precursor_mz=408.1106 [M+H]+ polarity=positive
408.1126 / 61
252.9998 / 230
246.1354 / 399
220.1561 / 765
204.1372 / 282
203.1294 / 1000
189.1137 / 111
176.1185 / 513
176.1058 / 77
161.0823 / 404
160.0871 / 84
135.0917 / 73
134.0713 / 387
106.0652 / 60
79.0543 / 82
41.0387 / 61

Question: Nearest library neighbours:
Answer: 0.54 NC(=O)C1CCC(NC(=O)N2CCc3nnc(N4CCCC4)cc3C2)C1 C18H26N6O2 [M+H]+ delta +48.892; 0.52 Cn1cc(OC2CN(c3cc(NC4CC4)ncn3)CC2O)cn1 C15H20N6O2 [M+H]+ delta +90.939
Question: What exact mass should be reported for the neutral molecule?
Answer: 407.1028
Question: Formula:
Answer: C17H19Cl2N7O
Question: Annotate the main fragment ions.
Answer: 246.1354 C12H16N5O+, 220.1561 C11H18N5+, 203.1294 C11H15N4+, 176.1185 C10H14N3+, 161.0823 C8H9N4+
Question: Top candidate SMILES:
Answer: Cc1nn(C)c2nc(NNC(=O)Nc3cc(Cl)nc(Cl)c3)cc(C(C)C)c12
Question: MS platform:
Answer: Orbitrap ID-X, MSn scans merged into one pseudo-MS2
Question: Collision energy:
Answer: stepped or merged NCE 20/30/40/60
